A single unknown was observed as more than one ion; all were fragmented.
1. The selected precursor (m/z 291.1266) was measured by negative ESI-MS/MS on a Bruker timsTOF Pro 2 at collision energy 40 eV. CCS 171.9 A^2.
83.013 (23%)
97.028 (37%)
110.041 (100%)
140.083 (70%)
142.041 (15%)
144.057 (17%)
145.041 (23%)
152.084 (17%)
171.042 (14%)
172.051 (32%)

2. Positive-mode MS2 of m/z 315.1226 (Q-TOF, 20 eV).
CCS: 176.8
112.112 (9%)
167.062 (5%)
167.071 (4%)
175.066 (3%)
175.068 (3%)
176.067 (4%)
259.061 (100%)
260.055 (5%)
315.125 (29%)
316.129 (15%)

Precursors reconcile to 292.1339 from 291.1266 as [M-H]-, 292.1334 from 315.1226 as [M+Na]+.
- Proposed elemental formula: C14H17FN4O2
- Assigned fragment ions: from the [M-H]- precursor, 140.083 C6H10N3O-; 110.041 C6H5FN-
- Name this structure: 2-(1-tert-butyl-5-oxo-4,5-dihydro-1H-1,2,4-triazol-4-yl)-N-(2-fluorophenyl)acetamide
- Propose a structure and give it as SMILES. CC(C)(C)n1ncn(CC(=O)Nc2ccccc2F)c1=O
